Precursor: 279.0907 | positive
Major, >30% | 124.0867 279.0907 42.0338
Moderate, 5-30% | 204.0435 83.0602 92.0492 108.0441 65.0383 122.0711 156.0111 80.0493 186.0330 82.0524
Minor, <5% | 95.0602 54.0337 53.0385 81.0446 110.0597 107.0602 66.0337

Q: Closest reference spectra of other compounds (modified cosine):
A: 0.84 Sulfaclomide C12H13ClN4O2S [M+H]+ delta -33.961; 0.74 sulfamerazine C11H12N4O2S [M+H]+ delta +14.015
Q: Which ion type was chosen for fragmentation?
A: [M+H]+
Q: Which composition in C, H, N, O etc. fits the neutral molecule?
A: C12H14N4O2S
Q: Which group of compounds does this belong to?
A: Benzenesulfonamides
Q: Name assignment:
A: Sulfisomidine
Q: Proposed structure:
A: Cc1cc(NS(=O)(=O)c2ccc(N)cc2)nc(C)n1
Q: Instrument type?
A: Orbitrap ID-X, MSn scans merged into one pseudo-MS2
Q: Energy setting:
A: stepped or merged NCE 20/30/40/60
